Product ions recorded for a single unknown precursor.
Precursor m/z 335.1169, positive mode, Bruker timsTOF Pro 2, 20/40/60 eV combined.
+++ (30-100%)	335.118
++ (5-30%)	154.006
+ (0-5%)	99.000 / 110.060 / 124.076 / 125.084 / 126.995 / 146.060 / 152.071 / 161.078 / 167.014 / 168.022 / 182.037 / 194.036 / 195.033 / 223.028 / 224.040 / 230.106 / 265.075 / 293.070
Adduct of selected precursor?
[M+H]+
Top-ranked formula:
C17H19ClN2O3
Structure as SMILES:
Cc1nc(C(C)C)oc1C(=O)N1CC(C)Oc2c(Cl)cccc21
